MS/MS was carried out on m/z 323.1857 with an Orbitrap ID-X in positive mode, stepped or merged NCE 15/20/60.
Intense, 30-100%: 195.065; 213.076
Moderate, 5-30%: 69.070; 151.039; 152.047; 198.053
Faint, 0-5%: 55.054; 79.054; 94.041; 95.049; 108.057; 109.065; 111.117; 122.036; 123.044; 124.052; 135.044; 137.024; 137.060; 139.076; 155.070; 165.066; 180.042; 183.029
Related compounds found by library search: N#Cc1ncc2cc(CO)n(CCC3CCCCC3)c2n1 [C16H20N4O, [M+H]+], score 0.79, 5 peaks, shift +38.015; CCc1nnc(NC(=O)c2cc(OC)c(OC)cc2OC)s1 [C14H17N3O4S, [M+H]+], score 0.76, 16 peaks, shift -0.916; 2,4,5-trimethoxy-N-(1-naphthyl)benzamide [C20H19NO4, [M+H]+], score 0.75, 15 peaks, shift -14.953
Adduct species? [M+H]+
Neutral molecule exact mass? 322.1780
Based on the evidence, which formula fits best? C18H26O5
Compound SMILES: COc1cc(OC)c(C(=O)OC2CC(C)CC(C)C2)cc1OC
